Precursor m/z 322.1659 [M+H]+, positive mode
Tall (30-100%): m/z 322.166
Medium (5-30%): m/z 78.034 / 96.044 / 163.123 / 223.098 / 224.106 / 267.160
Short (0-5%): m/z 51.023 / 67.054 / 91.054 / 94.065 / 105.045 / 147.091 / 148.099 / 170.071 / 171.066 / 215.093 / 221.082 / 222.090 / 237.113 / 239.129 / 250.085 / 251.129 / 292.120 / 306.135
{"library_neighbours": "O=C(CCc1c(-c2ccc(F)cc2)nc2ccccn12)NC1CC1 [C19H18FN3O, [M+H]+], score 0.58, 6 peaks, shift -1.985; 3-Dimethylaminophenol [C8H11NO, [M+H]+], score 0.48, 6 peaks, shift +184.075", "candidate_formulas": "C18H19N5O (-1.0 ppm), C15H28FNOS2 (-3.1 ppm), C15H25F2NO2S (+3.8 ppm), C15H20FN5O2 (-4.6 ppm); 12 CHNOPSFCl formulas within 5 ppm", "formula": "C18H19N5O", "precursor_ion": "C18H20N5O+", "smiles": "CC(C)c1cc(C(=O)NC2CC2)nc2cc(-c3ccccn3)nn12", "name": "N-CYCLOPROPYL-7-(PROPAN-2-YL)-2-(PYRIDIN-2-YL)PYRAZOLO[1,5-A]PYRIMIDINE-5-CARBOXAMIDE", "instrument": "Orbitrap ID-X, MSn scans merged into one pseudo-MS2", "collision_energy": "merged NCE 20/40/60"}
